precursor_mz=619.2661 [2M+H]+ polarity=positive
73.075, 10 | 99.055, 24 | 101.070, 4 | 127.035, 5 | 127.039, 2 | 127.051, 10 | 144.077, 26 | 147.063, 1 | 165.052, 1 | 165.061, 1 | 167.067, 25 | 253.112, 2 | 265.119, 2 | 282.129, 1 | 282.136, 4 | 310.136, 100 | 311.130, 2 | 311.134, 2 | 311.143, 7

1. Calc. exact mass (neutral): 309.1289
2. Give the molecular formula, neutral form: C15H17F2N3O2
3. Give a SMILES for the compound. O=C1CN(C(=O)NCC2(c3ccc(F)cc3F)CC2)CCN1
4. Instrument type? Bruker timsTOF Pro 2
5. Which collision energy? 20/40/60 eV combined
6. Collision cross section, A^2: 231.3
